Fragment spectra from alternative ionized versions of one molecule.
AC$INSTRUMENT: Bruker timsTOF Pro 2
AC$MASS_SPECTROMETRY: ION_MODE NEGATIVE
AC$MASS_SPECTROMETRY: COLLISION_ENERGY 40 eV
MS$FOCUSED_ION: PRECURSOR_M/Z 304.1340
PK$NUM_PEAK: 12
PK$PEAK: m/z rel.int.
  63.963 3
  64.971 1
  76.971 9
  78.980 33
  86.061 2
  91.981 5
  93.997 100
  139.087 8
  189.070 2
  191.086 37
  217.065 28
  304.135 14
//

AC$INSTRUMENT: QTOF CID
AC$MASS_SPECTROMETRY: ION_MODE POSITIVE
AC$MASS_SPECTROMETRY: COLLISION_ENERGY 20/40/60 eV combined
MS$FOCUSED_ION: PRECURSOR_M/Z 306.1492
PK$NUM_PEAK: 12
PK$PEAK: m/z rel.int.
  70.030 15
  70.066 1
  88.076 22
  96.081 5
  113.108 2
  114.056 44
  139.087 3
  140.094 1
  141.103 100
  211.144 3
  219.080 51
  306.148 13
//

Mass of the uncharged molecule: 305.1413 from 304.1340 as [M-H]-; 305.1419 from 306.1492 as [M+H]+.
Question: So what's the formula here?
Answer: C12H23N3O4S
Question: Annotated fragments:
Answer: from the [M-H]- precursor, 217.065 C8H13N2O3S-, 191.086 C7H15N2O2S-, 139.087 C7H11N2O-, 93.997 CH4NO2S-, 76.971 CHO2S-
Question: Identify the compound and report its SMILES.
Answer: CS(=O)(=O)NCC1CCCCN1C(=O)N1CCOCC1
